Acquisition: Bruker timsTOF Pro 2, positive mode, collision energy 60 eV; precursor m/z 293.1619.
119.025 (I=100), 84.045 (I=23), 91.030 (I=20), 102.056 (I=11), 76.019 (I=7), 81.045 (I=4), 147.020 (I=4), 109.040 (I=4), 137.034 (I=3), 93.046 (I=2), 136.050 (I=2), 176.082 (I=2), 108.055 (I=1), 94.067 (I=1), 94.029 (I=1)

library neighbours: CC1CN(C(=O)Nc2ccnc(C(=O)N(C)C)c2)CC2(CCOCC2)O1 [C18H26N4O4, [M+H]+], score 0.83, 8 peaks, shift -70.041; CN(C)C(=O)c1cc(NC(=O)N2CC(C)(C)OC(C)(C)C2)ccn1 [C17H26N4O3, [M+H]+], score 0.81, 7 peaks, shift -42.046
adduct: [M+H]+
neutral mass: 292.1535
candidate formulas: C14H20N4O3 (+3.7 ppm), C12H22F2N4S (+4.4 ppm), C14H20F4N2 (-5.6 ppm), C9H21ClN8O (+6.6 ppm), C13H24O7 (+8.3 ppm); 16 CHNOPSFCl formulas within 10 ppm
formula: C14H20N4O3
fragments: 119.025 C6H3N2O+; 102.056 C4H8NO2+; 91.030 C5H3N2+; 84.045 C4H6NO+; 76.019 C5H2N+
rdbe: 7
groups: amide, urea, pyridine
smiles: CC1CN(C(=O)Nc2ccc(C(N)=O)nc2)C(C)CCO1
